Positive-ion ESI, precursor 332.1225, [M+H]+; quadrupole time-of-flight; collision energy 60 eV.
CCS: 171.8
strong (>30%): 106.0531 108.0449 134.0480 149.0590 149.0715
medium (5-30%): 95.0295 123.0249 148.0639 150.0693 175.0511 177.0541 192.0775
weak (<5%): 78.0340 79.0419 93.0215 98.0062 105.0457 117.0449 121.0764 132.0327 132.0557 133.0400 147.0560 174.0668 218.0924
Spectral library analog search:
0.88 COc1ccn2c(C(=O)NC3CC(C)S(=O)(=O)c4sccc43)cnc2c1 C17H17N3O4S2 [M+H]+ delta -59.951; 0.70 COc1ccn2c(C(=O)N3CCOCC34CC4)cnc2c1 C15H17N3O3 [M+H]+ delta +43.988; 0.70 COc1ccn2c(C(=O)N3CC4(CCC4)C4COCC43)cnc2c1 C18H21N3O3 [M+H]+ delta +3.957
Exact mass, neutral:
331.1144
Which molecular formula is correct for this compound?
C14H16F3N3O3
Note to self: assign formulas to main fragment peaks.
149.0715 C8H9N2O+; 134.0480 C7H6N2O+; 133.0400 C7H5N2O+; 106.0531 C6H6N2+
How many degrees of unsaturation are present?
7
Which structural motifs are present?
amide, alcohol, methoxy, pyridine, imidazole, trifluoromethyl
Annotated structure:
C(O)(C(F)(F)F)C(C)(C)NC(=O)c1cnc2cc(OC)ccn12
